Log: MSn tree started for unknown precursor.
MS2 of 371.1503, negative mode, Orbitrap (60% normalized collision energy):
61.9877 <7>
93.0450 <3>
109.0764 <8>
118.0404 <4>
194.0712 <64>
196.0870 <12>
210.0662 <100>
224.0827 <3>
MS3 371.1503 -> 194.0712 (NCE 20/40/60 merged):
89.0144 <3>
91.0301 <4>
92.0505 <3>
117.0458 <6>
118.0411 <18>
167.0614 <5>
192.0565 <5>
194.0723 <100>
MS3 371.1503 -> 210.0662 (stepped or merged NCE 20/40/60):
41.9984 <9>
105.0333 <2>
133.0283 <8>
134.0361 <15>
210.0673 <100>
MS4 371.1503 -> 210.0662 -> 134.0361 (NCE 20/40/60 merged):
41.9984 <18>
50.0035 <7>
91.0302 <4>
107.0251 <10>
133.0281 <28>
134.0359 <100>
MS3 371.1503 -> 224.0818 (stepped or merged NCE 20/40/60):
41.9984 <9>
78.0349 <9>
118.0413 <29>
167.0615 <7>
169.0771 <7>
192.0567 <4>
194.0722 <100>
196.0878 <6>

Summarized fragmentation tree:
C22H19N4O2- -(C10H11NO2)-> C12H8N3-
C22H19N4O2- -(C10H11NO)-> C12H8N3O- -(C6H4)-> C6H4N3O-
C22H19N4O2- -(C9H9NO)-> C13H10N3O-
ADDUCT	[M-H]-
FORMULA	C22H20N4O2
SMILES	Cc1cccc(NC(=O)Cn2c(=O)n(-c3ccccc3)c3ncccc32)c1C
